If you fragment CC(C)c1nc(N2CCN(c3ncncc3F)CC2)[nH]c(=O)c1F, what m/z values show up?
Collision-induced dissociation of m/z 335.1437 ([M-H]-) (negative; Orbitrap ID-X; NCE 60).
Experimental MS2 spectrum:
W below 5%: 67.0296; 92.0248 [C4H2N3-]
M 5-30%: 65.0139; 196.0884
S above 30% of base peak: 112.0310 [C4H3FN3-]
